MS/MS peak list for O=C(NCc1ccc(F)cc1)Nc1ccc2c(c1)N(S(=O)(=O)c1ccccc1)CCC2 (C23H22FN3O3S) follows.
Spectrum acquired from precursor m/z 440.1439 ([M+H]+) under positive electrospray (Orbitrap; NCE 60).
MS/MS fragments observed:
109.0445 : 1.00
147.0915 : 0.16
148.0993 : 0.11
173.0710 : 0.10
282.1173 : 0.03
123.0238 : 0.03
130.0648 : 0.03
145.0759 : 0.03
